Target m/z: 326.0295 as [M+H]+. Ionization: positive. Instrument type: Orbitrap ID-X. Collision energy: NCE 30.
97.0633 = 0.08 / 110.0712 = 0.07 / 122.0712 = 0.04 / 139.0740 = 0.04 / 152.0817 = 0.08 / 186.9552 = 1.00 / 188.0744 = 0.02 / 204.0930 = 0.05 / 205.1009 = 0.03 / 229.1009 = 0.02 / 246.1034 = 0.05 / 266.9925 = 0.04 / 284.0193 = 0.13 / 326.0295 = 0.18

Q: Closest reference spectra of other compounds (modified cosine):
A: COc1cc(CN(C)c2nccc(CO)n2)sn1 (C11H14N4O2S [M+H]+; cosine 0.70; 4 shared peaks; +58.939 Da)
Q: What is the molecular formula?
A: C13H13BrFN3O
Q: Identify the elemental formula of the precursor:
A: C13H14BrFN3O+
Q: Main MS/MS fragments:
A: 284.0193 C11H12BrFN3+; 186.9552 C7H5BrF+; 152.0817 C7H10N3O+
Q: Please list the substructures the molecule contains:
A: amide, benzene ring, pyrazole, aryl fluoride, aryl bromide
Q: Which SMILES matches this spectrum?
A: CC(=O)N(Cc1cc(F)ccc1Br)c1cnn(C)c1
